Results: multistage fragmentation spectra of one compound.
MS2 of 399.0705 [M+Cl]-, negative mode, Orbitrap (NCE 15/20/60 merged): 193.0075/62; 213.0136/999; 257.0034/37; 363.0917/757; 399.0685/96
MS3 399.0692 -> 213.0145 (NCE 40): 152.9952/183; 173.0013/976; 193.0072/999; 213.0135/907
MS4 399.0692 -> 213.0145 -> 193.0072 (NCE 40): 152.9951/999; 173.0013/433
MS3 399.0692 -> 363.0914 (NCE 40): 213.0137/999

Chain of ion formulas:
C16H14ClF6N2O- -(C8H11ClN2O)-> C8H3F6- -(FH)-> C8H2F5-
C16H14ClF6N2O- -(ClH)-> C16H13F6N2O-
formula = C16H14F6N2O
smiles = O=C(NCCCn1cccc1)c1cc(C(F)(F)F)cc(C(F)(F)F)c1
